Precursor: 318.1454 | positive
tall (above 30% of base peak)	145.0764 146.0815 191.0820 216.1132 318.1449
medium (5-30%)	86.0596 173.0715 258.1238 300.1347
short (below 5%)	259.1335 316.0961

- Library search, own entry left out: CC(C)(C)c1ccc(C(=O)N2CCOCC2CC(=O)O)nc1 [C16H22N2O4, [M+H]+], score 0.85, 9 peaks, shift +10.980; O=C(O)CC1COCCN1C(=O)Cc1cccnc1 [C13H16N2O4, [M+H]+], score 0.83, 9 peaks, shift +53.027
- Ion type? [M+H]+
- Neutral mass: 317.1376
- What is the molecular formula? C16H19N3O4
- Precursor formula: C16H20N3O4+
- Interpreted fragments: 300.1347 C16H18N3O3+, 258.1238 C14H16N3O2+, 216.1132 C12H14N3O+, 173.0715 C10H9N2O+, 146.0815 C6H12NO3+, 145.0764 C9H9N2+, 86.0596 C4H8NO+
- What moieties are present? carboxylic acid; amide; benzene ring; morpholine; pyrazole
- SMILES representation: Cn1nc(CC(=O)N2CCOCC2CC(=O)O)c2ccccc21
- MS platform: Bruker timsTOF Pro 2
- Energy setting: 20 eV
- Collision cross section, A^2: 173.7
